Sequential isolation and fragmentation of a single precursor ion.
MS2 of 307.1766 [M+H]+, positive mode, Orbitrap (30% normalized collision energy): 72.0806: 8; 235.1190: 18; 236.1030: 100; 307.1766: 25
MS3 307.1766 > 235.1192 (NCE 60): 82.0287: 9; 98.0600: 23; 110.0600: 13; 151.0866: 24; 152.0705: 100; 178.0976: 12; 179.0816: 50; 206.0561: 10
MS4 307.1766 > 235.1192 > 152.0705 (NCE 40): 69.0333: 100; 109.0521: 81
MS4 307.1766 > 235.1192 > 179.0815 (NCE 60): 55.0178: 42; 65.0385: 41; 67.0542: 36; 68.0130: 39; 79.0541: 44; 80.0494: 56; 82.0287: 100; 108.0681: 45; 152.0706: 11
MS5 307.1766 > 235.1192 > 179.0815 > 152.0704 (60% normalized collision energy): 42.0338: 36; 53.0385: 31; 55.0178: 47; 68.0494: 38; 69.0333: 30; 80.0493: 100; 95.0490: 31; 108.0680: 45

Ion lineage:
C15H23N4O3+ -(C4H8O)-> C11H15N4O2+ -(C2H4N2)-> C9H11N2O2+ -(CHN)-> C8H10NO2+
- Proposed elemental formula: C15H22N4O3
- Any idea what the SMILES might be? CCc1cnc2c(c1NC(CC)CO)c(=O)n(C)c(=O)n2C
